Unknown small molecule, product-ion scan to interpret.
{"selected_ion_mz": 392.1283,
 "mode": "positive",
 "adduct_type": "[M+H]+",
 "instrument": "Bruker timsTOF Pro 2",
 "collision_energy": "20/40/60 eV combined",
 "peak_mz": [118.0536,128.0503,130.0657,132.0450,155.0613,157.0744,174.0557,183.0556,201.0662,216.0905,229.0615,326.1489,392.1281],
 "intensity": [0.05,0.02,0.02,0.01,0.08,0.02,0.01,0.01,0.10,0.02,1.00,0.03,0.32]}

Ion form [M+H]+; neutral M computed as 392.1283 - 1.0073 = 391.1210.
Even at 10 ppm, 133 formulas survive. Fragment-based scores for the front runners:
C17H27FNO2PS2 +1.4 ppm, 99%
C14H17F4N7S +2.0 ppm, 100%
C16H26NO6PS -2.1 ppm, 100%
C18H21N3O5S +2.1 ppm, 100%
C21H18ClN5O +2.6 ppm, 100%
Fragment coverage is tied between C18H21N3O5S and C14H17F4N7S; the assignment is C18H21N3O5S (+2.1 ppm, RDBE 10).
Candidate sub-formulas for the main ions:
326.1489 C18H20N3O3+, loss of H2O2S
229.0615 C12H9N2O3+, loss of C6H13NO2S
201.0662 C11H9N2O2+, loss of C7H13NO3S
155.0613 C10H7N2+, loss of C8H15NO5S
Cleavage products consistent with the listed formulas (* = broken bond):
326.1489 *CCC(C*)N(CC)C(=O)c1ccc(-n2ncc(C(=O)O)c2C)cc1
229.0615 *C(=O)c1ccc(-n2ncc(C(=O)O)c2C)cc1
201.0662 *c1ccc(-n2ncc(C(=O)O)c2C)cc1
155.0613 *c1ccc(-n2ncc(*)c2C)cc1
Spectrum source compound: c1cc(C(=O)N(CC)C2CCS(=O)(=O)C2)ccc1-n1ncc(C(=O)O)c1C, C18H21N3O5S.
